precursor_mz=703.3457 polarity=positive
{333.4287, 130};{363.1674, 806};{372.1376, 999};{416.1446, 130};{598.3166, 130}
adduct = [2M+Na]+
formula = C20H24N2O3
instrument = Bruker timsTOF Pro 2
collision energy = 60 eV
ccs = 252.3
